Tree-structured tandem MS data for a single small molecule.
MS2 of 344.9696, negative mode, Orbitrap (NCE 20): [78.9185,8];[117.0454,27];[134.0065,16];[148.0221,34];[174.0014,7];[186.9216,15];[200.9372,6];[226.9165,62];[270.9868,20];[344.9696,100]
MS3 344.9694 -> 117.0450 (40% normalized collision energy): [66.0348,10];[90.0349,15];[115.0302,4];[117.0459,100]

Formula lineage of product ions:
C15H10BrN2OS- -(C8H5BrOS)-> C7H5N2-
ADDUCT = [M-H]-
FORMULA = C15H11BrN2OS
SMILES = N#Cc1ccc(NC(=O)CSc2ccc(Br)cc2)cc1
NAME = 2-[(4-bromophenyl)sulfanyl]-N-(4-cyanophenyl)acetamide
